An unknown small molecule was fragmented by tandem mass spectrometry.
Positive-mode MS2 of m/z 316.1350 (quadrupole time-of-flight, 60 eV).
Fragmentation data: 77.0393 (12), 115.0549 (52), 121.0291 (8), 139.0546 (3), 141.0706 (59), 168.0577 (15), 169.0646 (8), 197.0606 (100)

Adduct [M+H]+ -> M = 316.1350 - 1.0073 = 315.1277 Da
Accurate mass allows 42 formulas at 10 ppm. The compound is C18H18FNO3 (+2.1 ppm, 10 rings plus double bonds).
Fragment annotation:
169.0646 C12H9O+, loss of C6H10FNO2
115.0549 C6H8FO+, loss of C12H11NO2
77.0393 C3H6FO+, loss of C15H13NO2
Match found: C18H18FNO3 / O=C(c1ccccc1Oc1ccccc1)N1CCC(F)(CO)C1
